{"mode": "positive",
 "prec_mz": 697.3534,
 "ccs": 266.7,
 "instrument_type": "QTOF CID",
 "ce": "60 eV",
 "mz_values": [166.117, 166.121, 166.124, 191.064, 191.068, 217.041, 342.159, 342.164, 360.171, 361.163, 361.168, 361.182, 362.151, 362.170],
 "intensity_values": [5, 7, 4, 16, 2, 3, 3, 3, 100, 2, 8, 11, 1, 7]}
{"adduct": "[2M+Na]+", "neutral_mass": "337.1824", "formula": "C17H27N3O2S", "precursor_ion": "C34H54N6NaO4S2+", "fragments": "360.171 C17H27N3NaO2S+; 217.041 C9H10N2NaOS+; 166.121 C8H17NNaO+", "smiles": "Cc1cnc(C(NC(=O)NCC2(O)CCCCCC2)C2CC2)s1"}
